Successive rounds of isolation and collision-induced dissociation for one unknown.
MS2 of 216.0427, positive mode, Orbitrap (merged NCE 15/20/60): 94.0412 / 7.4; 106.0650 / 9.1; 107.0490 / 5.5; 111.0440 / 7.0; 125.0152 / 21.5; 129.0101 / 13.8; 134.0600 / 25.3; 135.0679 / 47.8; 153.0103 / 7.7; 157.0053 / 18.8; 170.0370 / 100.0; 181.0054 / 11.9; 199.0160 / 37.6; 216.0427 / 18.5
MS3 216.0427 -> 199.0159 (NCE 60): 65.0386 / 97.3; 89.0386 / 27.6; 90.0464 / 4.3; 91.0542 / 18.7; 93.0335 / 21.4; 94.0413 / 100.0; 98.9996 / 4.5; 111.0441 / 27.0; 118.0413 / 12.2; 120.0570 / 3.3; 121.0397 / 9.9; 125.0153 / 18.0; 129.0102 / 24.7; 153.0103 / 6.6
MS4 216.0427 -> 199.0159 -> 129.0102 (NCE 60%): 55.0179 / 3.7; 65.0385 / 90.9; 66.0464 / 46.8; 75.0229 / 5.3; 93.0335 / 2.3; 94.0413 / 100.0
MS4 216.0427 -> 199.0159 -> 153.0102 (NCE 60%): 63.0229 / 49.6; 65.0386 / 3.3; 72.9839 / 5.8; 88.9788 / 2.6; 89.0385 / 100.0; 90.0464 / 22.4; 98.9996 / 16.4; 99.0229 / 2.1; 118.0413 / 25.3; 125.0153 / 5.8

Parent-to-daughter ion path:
C9H11ClNO3+ -(H3N)-> C9H8ClO3+ -(C3H2O2)-> C6H6ClO+
C9H11ClNO3+ -(H3N)-> C9H8ClO3+ -(CH2O2)-> C8H6ClO+
Question: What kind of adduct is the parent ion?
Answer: [M+H]+
Question: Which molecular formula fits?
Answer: C9H10ClNO3
Question: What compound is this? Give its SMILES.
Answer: NC(Cc1ccc(O)c(Cl)c1)C(=O)O
Question: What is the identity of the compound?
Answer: 3-Chloro-L-tyrosine
